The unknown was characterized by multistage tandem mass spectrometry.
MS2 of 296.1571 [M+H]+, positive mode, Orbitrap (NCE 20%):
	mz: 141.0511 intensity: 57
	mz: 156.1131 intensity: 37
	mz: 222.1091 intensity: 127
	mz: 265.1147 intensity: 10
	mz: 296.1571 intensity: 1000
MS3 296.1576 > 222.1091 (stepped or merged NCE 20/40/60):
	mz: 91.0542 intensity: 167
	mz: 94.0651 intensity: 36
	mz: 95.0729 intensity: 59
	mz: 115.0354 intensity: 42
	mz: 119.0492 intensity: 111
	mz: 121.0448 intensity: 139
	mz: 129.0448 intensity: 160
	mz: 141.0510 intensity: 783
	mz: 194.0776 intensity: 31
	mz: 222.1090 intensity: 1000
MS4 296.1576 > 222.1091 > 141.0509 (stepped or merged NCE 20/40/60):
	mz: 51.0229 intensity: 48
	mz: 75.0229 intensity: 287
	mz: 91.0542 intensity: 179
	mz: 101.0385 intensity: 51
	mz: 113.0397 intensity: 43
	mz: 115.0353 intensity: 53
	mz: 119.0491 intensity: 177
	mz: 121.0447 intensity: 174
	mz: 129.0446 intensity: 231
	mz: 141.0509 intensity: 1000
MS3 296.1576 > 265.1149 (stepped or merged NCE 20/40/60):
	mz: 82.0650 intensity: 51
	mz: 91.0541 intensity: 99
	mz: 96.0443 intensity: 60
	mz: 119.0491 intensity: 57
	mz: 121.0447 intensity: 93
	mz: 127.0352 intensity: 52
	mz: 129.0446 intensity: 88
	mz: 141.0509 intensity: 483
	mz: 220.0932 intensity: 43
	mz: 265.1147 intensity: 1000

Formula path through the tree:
C15H20F2N3O+ -(C2H6N2O)-> C13H14F2N+ -(C5H7N)-> C8H7F2+
C15H20F2N3O+ -(CH5N)-> C14H15F2N2O+
Formula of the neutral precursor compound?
C15H19F2N3O
Which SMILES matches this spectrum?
CN1C(=O)NC2CN(CCc3ccc(F)c(F)c3)CCC21
